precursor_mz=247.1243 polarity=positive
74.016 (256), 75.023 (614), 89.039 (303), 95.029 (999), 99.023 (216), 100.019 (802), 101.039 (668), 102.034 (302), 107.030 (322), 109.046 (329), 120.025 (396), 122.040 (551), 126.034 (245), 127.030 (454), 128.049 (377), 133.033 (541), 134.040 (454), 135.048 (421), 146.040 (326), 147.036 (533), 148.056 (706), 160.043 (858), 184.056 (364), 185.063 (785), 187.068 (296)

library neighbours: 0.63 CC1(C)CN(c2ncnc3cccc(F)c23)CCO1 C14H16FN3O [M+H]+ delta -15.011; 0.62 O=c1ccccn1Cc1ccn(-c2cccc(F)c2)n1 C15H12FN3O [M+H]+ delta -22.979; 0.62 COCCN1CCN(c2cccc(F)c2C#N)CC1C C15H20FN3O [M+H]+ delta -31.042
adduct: [M+H]+
candidate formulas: C6H17ClF2N6 (-0.4 ppm), C14H15FN2O (+0.7 ppm), C17H14N2 (+5.4 ppm); 12 CHNOPSFCl formulas within 10 ppm
formula: C14H15FN2O
precursor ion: C14H16FN2O+
fragments: 185.063 C12H8FN+; 160.043 C9H5FN2+; 148.056 C9H7FN+; 147.036 C8H4FN2+; 133.033 C8H4FN+; 122.040 C7H5FN+; 100.019 C7H2N+; 95.029 C6H4F+
groups: aniline nitrogen, nitrile, benzene ring, morpholine, aryl fluoride
smiles: N#Cc1c(F)cccc1N1CCOC2(CCC2)C1
instrument: Bruker timsTOF Pro 2
collision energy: 60 eV
ccs: 150.9
